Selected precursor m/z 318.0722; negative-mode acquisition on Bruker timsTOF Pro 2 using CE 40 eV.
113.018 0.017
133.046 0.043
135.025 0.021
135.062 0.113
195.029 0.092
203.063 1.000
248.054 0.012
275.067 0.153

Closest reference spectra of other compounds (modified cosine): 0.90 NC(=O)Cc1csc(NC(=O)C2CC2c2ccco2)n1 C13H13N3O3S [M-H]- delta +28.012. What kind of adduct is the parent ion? [M-H]-. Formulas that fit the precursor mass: C9H14ClN7O4 (-0.3 ppm), C15H14FN3O2S (+1.3 ppm), C10H23ClNO4PS (+6.5 ppm), C12H16Cl2FN5 (+8.8 ppm), C12H18FN3O2S2 (-9.3 ppm); 63 CHNOPSFCl formulas within 10 ppm. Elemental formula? C15H14FN3O2S. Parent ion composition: C15H13FN3O2S-. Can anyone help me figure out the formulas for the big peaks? 275.067 C14H12FN2OS-; 135.062 C9H8F-; 133.046 C9H6F-. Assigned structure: NC(=O)Cc1csc(NC(=O)C2(c3ccc(F)cc3)CC2)n1.
